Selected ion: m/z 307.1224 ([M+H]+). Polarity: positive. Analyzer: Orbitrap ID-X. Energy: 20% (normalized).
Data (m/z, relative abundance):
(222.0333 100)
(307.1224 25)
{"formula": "C14H18N4O2S", "fragments": "222.0333 C9H8N3O2S+", "rdbe": "8", "groups": "amide; thioether; piperidine; furan", "smiles": "N1(C(=O)CSc2nnc(-c3ccco3)n2C)CCCCC1"}
